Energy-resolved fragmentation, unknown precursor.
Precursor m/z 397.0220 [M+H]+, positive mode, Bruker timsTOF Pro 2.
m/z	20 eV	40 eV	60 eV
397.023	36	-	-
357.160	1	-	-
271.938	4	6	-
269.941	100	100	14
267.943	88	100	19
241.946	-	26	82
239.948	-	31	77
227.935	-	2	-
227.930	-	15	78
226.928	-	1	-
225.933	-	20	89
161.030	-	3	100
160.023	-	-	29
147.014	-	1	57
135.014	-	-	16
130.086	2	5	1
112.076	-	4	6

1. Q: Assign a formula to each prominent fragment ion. 267.943 C10H7BrNOS+; 239.948 C9H7BrNS+; 225.933 C8H5BrNS+; 161.030 C9H7NS+; 160.023 C9H6NS+; 147.014 C8H5NS+; 135.014 C7H5NS+
2. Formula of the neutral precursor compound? C16H17BrN2O3S
3. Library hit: 1-[3-(5-bromo-1,3-benzothiazol-2-yl)propanoyl]piperidine-4-carboxylic acid
4. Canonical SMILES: O=C(O)C1CCN(C(=O)CCc2nc3cc(Br)ccc3s2)CC1
